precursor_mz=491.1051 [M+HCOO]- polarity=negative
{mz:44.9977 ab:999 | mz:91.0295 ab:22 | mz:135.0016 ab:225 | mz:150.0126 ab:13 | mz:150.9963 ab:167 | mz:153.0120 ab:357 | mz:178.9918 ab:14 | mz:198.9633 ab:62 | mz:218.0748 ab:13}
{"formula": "C20H22N4O4S2", "groups": "amide, methoxy, sulfonamide, benzene ring, piperidine", "name": "1-(2,1,3-benzothiadiazol-4-ylsulfonyl)-N-(3-methoxybenzyl)-3-piperidinecarboxamide", "smiles": "COc1cccc(CNC(=O)C2CCCN(S(=O)(=O)c3cccc4nsnc34)C2)c1", "instrument": "Orbitrap ID-X", "collision_energy": "NCE 60"}
